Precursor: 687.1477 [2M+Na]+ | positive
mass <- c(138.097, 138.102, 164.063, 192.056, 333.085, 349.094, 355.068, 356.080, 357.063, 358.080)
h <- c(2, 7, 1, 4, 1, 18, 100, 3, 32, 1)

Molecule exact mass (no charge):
332.0789
Determine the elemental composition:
C14H13ClN6O2
Can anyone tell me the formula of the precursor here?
C28H26Cl2N12NaO4+
Functional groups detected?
amide; benzene ring; pyrazole; aryl chloride
Q: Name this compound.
N-(2-chloro-6-methylphenyl)-2-{7-methyl-4-oxo-3H,4H,7H-pyrazolo[3,4-d][1,2,3]triazin-3-yl}acetamide
Annotated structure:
Cc1cccc(Cl)c1NC(=O)Cn1nnc2c(cnn2C)c1=O
Instrument:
Bruker timsTOF Pro 2
CE:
stepped 20/40/60 eV
Collision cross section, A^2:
245.2
